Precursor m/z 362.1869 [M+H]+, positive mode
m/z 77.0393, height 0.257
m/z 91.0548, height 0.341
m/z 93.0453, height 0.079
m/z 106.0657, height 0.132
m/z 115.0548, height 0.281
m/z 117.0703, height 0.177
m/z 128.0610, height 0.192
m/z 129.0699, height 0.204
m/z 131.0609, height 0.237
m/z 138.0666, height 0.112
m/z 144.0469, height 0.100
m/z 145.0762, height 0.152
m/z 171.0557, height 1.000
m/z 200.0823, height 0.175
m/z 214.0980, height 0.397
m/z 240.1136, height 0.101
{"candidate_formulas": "C15H23N9S (-0.2 ppm), C22H23N3O2 (+1.7 ppm), C16H25F2N3O4 (-4.7 ppm), C14H30F2NO5P (-9.3 ppm); 58 CHNOPSFCl formulas within 10 ppm", "formula": "C22H23N3O2", "fragments": "214.0980 C12H12N3O+, 171.0557 C10H7N2O+, 129.0699 C10H9+, 128.0610 C10H8+, 117.0703 C9H9+, 115.0548 C9H7+, 91.0548 C7H7+, 77.0393 C6H5+", "smiles": "OCC1CN(c2nccc(Oc3ccccc3)n2)CCC1c1ccccc1", "instrument": "Bruker timsTOF Pro 2", "collision_energy": "60 eV", "ccs": "189.1"}
